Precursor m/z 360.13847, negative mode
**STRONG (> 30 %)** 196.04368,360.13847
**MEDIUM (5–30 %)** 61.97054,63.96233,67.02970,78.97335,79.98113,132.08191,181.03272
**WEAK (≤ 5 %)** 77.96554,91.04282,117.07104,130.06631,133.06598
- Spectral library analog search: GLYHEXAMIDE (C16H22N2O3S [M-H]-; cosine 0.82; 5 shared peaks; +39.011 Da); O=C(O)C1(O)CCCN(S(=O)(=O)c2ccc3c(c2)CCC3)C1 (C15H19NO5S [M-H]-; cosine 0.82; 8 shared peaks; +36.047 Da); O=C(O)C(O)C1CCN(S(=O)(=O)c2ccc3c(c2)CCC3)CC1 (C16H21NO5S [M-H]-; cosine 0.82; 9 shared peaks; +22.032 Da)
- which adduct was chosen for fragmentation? [M-H]-
- Possible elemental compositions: C18H23N3O3S (-0.7 ppm), C12H22F3N3O6 (-0.9 ppm), C13H26F3N3OS2 (-3.3 ppm), C19H24NO4P (+4.0 ppm); 37 CHNOPSFCl formulas within 5 ppm
- Write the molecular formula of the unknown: C18H23N3O3S
- Candidate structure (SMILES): O=S(=O)(NC1CC(Cn2cccn2)CC1O)c1cccc(C2CC2)c1
- Instrument: Orbitrap ID-X, MSn scans merged into one pseudo-MS2
- Energy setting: merged NCE 20/40/45/60
